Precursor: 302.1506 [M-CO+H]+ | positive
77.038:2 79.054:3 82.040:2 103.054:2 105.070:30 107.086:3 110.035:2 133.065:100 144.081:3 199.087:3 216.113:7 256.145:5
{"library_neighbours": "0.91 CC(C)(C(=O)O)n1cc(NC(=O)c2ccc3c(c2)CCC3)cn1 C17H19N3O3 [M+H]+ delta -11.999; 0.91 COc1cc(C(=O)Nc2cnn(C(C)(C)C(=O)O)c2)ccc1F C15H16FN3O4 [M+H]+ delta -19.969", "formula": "C17H19N3O4", "fragments": "256.145 C15H18N3O+, 216.113 C12H14N3O+, 133.065 C9H9O+, 107.086 C8H11+, 105.070 C8H9+", "rdbe": "10", "smiles": "CC(C)n1cc(C(=O)N2CCOc3ccccc3C2C(=O)O)cn1", "instrument": "Bruker timsTOF Pro 2", "collision_energy": "40 eV", "ccs": "181.8"}
